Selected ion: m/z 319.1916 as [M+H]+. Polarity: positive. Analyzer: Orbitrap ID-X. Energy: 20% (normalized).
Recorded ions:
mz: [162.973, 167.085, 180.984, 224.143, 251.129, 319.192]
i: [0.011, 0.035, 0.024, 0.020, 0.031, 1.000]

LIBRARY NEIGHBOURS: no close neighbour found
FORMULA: C20H22N4
SMILES: CCCc1cc(NC2CCCC2)n2c(nc3ccccc32)c1C#N
